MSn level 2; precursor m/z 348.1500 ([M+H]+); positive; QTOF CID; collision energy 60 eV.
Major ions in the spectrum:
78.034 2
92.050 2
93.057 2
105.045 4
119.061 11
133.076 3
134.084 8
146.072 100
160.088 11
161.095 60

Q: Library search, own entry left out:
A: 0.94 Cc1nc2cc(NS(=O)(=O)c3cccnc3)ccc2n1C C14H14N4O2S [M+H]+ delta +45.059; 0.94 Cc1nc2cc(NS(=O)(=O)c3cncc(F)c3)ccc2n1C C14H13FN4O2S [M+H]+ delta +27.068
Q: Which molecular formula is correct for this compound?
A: C16H21N5O2S
Q: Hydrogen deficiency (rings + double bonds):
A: 9
Q: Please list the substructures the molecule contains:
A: aniline nitrogen; sulfonamide; benzene ring; imidazole
Q: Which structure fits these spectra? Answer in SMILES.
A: Cc1nc2cc(NS(=O)(=O)c3cn(CC(C)C)cn3)ccc2n1C
